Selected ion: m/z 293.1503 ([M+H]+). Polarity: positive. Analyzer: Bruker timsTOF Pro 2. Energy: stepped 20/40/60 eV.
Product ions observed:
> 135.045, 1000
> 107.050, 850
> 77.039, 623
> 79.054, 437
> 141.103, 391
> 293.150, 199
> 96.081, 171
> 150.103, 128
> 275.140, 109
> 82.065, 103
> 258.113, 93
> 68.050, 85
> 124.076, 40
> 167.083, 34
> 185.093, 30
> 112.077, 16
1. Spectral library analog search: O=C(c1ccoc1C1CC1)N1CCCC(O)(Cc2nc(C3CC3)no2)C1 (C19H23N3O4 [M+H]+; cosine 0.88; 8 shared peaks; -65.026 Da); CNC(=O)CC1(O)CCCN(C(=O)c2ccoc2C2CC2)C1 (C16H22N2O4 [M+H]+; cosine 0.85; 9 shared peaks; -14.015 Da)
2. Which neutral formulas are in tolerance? C8H17F5N6 (-1.6 ppm), C15H20N2O4 (+2.5 ppm), C16H21FN2S (+7.1 ppm), C15H21ClN4 (-8.4 ppm); 24 CHNOPSFCl formulas within 10 ppm
3. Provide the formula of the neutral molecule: C15H20N2O4
4. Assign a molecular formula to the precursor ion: C15H21N2O4+
5. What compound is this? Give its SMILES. NC(=O)CC1(O)CCCN(C(=O)c2ccoc2C2CC2)C1
